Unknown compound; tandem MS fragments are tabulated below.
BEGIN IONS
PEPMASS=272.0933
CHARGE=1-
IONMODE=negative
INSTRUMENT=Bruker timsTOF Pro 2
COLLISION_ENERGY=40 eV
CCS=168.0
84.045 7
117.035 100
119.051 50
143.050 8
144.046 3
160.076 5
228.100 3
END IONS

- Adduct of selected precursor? [M-H]-
- Best-fit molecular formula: C15H15NO4
- Notes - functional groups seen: carboxylic acid; amide; benzene ring; furan
- Report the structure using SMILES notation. c1c(C(C)NC(=O)C2CC2C(=O)O)oc2ccccc12
